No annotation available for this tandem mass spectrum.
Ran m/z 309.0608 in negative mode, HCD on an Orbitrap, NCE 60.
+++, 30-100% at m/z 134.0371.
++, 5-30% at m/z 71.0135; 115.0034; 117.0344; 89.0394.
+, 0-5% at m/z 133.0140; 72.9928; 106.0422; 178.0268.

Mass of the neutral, [M-H]- basis: 309.0608 + 1.0073 = 310.0681 Da
Mass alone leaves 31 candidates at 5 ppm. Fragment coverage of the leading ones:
C15H15FO4S +1.8 ppm, 98%
C12H16F2O5S -1.9 ppm, 100%
C14H14O8 -2.6 ppm, 100%
Candidate C14H14O8 preferred (-2.6 ppm, RDBE 8); candidates such as C12H16F2O5S achieve the same coverage only with more heteroatom kinds.
How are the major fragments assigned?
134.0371 C8H6O2-, loss of C6H7O6
117.0344 C8H5O-, loss of C6H8O7
115.0034 C4H3O4-, loss of C10H10O4
89.0394 C7H5-, loss of C7H8O8
71.0135 C3H3O2-, loss of C11H10O6
Fragment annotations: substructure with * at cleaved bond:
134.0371 *C=Cc1ccc(O)c(O*)c1
117.0344 *C=Cc1ccc(O)c(*)c1
115.0034 *C(CC(=O)O)C(=O)O
Spectrum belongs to feruloyl malate (C14H14O8); structure given as COc1cc(C=CC(=O)OC(CC(=O)O)C(=O)O)ccc1O.
Anyone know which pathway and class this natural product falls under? Shikimates and Phenylpropanoids; Phenylpropanoids (C6-C3)
Which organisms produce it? Vicia faba, Raphanus sativus, Brassica rapa, Raphanus raphanistrum
